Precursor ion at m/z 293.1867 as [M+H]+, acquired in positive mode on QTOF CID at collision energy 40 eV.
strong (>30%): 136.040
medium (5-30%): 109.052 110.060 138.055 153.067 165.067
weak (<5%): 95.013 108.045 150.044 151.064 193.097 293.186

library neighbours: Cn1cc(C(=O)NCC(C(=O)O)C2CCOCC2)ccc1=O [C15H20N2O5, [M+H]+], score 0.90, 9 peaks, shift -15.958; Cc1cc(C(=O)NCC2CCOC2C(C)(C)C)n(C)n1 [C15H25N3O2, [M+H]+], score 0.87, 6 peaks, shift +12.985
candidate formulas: C13H25FN2O4 (-1.4 ppm), C16H24N2O3 (+2.5 ppm), C15H29ClO3 (-3.8 ppm), C10H25N6O2P (+6.0 ppm), C9H21FN8O2 (+7.8 ppm); 14 CHNOPSFCl formulas within 10 ppm
formula: C16H24N2O3
groups: amide; pyridine
smiles: C(=O)(NCC1CCOC1C(C)(C)C)c1ccc(=O)n(C)c1
